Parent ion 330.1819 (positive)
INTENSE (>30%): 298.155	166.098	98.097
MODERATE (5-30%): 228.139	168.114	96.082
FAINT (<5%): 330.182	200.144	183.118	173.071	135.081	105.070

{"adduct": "[M+H]+", "neutral_mass": "329.1739", "candidate_formulas": "C11H23N9OS (0.0 ppm), C18H23N3O3 (+2.1 ppm), C16H28NO4P (-3.0 ppm), C13H29FNO5P (-6.4 ppm); 35 CHNOPSFCl formulas within 10 ppm", "formula": "C18H23N3O3", "fragments": "298.155 C17H20N3O2+; 228.139 C15H18NO+; 168.114 C8H14N3O+; 166.098 C8H12N3O+; 135.081 C9H11O+; 98.097 C6H12N+; 96.082 C6H10N+", "smiles": "COCc1cccc(CC(=O)N2CCCCCC2c2ncon2)c1", "instrument": "Bruker timsTOF Pro 2", "collision_energy": "20 eV", "ccs": "179.3"}
